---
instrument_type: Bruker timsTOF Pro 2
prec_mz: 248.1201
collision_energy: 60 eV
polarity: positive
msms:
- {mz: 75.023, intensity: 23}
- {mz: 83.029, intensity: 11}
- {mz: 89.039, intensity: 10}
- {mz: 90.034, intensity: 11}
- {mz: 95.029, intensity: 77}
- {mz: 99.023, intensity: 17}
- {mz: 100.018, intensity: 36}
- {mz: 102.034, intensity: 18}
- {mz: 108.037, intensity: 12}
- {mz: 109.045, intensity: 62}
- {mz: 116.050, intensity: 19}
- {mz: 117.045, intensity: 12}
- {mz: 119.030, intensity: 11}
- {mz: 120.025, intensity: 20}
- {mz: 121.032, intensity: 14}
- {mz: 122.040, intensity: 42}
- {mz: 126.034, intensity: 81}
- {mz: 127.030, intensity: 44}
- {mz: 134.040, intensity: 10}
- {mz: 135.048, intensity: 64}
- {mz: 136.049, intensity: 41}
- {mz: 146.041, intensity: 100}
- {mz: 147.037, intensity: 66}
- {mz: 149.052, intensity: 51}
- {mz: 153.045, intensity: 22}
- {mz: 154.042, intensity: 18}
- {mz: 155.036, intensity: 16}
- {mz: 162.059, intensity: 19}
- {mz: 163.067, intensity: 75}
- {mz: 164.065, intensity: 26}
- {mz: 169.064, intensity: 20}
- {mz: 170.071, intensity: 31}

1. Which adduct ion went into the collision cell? [M+H]+
2. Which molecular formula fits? C13H14FN3O
3. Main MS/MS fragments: 170.071 C10H8N3+, 153.045 C10H5N2+, 149.052 C8H6FN2+, 147.037 C8H4FN2+, 109.045 C7H6F+
4. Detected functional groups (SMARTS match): benzene ring; morpholine; pyrimidine; aryl fluoride
5. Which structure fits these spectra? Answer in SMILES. CC1CN(c2ncnc3cccc(F)c23)CCO1
